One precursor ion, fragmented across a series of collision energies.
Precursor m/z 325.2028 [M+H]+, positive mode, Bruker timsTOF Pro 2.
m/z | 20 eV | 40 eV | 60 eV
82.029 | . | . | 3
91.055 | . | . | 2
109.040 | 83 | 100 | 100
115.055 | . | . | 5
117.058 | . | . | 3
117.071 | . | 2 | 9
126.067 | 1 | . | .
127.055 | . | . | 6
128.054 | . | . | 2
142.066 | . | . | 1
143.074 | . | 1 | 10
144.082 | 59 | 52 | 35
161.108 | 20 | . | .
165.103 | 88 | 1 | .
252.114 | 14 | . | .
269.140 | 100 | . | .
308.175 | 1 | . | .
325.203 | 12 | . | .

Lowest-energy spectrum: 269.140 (C15H17N4O+) on top. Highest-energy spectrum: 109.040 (C5H5N2O+) on top.
Fragment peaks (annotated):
269.140 C15H17N4O+; 252.114 C15H14N3O+; 165.103 C9H13N2O+; 161.108 C10H13N2+; 144.082 C10H10N+; 143.074 C10H9N+; 109.040 C5H5N2O+
State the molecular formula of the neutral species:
C19H24N4O
Putative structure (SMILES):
Cc1c(C(=O)NCCc2c[nH]c3ccccc23)cnn1C(C)(C)C
